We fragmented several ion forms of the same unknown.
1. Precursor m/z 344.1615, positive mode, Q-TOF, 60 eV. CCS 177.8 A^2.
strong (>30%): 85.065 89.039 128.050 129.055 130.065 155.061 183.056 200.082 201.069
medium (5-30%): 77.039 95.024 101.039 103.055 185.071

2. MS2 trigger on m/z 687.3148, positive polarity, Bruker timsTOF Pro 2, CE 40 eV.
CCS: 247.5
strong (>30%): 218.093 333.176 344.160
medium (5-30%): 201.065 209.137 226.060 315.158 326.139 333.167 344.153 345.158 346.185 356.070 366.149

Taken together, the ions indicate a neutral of 343.1542 from 344.1615 as [M+H]+, 343.1538 from 687.3148 as [2M+H]+.
{"formula": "C18H21N3O4", "fragments": "from the [2M+H]+ precursor, 344.160 C18H22N3O4+; 226.060 C12H8N3O2+; 218.093 C11H12N3O2+; 201.065 C11H9N2O2+", "name": "1-(3-{[2-(oxan-2-yl)acetamido]methyl}phenyl)-1H-pyrazole-3-carboxylic acid", "smiles": "O=C(CC1CCCCO1)NCc1cccc(-n2ccc(C(=O)O)n2)c1"}
